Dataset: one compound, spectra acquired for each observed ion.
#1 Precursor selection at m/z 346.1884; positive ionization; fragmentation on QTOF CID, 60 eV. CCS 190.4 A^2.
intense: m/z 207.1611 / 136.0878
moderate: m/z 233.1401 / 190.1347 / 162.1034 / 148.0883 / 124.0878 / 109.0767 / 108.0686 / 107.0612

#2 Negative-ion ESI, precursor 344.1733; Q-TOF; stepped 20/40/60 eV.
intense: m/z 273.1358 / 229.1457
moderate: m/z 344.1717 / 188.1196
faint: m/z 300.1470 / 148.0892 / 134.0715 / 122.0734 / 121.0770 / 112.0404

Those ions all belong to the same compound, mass 345.1811 from 346.1884 as [M+H]+; 345.1806 from 344.1733 as [M-H]-.
Neutral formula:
C17H23N5O3
Which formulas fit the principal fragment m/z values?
from the [M-H]- precursor, 300.1470 C15H18N5O2-; 188.1196 C11H14N3-; 121.0770 C7H9N2-
Elucidated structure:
COCc1nocc1C(=O)NC1CCN(c2cc(C)nc(C)n2)CC1
